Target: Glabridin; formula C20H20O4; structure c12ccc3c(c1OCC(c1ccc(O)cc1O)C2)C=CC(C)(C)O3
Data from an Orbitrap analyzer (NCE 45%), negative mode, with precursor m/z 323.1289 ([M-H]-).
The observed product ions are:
91.0550 / 13 = C7H7-,
107.0500 / 23 = C7H7O-,
109.0293 / 34 = C6H5O2-,
121.0293 / 18 = C7H5O2-,
135.0450 / 100 = C8H7O2-,
175.0762 / 23 = C11H11O2-,
187.0761 / 19 = C12H11O2-,
201.0916 / 95 = C13H13O2-
